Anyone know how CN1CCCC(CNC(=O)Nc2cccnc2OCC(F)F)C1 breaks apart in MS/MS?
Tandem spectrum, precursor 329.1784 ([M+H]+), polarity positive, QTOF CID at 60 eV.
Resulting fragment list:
>30%: 112.113 136.027 155.119 110.048 110.097 137.035 119.024 91.030
5-30%: 84.081 92.038 201.047 98.097 181.042 96.081 81.071 97.089
Collision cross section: 170.2
